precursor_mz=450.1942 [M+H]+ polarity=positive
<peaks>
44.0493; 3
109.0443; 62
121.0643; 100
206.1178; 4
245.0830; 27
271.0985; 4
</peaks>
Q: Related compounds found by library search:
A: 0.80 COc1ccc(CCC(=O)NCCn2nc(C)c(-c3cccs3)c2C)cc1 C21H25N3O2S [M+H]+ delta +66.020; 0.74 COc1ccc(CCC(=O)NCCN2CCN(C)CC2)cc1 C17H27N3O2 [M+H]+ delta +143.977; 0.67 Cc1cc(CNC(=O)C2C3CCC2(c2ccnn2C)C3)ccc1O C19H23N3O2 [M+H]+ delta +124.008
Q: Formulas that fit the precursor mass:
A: C21H25F2N5O4 (-1.2 ppm), C24H24FN5O3 (+1.3 ppm), C15H29FN9O2PS (-3.9 ppm); 87 CHNOPSFCl formulas within 5 ppm
Q: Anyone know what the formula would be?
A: C24H24FN5O3
Q: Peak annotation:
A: 271.0985 C14H12FN4O+; 245.0830 C12H10FN4O+; 206.1178 C12H16NO2+; 121.0643 C8H9O+; 109.0443 C7H6F+
Q: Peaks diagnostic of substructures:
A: 121.0643 = methoxybenzyl, 109.0443 = fluorobenzyl
Q: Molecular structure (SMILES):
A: COc1ccc(CCC(=O)NCCn2ncc3c(=O)n(Cc4ccccc4F)cnc32)cc1
Q: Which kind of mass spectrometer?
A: Orbitrap ID-X
Q: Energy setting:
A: 60% (normalized)
